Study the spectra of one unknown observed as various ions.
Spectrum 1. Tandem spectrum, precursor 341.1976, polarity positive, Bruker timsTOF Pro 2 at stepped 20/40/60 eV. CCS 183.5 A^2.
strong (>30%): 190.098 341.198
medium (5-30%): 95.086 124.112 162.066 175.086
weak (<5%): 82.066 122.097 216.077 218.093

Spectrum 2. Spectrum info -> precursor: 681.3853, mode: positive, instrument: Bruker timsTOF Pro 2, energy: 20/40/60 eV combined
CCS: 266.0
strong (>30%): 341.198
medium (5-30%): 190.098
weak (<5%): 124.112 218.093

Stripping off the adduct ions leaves 340.1903 from 341.1976 as [M+H]+; 340.1890 from 681.3853 as [2M+H]+.
1. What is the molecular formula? C19H24N4O2
2. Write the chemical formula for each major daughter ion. from the [2M+H]+ precursor, 341.198 C19H25N4O2+; 190.098 C10H12N3O+
3. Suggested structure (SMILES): c1(C23CCCCC2NCC3)nc(-c2c3n(c(C)cc2=O)CCC3)no1
